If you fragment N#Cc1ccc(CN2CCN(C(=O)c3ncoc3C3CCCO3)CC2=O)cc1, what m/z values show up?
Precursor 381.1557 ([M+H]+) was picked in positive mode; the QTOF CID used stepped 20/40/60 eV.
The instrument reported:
{"data": [[381.1567, 100, "C20H21N4O4+"], [166.0504, 89, "C8H8NO3+"], [120.0446, 44, "C7H6NO+"], [96.0083, 29, "C4H2NO2+"], [138.0554, 26, "C7H8NO2+"], [148.0397, 23, "C8H6NO2+"], [93.0338, 21, "C6H5O+"], [209.0925, 14, "C10H13N2O3+"], [116.0499, 13, "C8H6N+"], [82.0653, 12, "C5H8N+"], [92.0498, 10, "C6H6N+"], [110.0603, 9, "C6H8NO+"], [65.0389, 6], [136.0396, 6, "C7H6NO2+"]]}
CCS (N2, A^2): 191.3
